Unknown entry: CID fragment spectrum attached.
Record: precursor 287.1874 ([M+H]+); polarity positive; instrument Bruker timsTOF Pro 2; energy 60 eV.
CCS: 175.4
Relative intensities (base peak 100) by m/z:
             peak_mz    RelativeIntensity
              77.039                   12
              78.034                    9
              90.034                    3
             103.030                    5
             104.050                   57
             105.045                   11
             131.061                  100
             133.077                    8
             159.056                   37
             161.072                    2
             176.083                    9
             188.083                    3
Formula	C16H22N4O
Smiles	Cc1cnc2cc(C(=O)NCC3(C)CCCNC3)ccn12
Name	3-methyl-N-[(3-methylpiperidin-3-yl)methyl]imidazo[1,2-a]pyridine-7-carboxamide
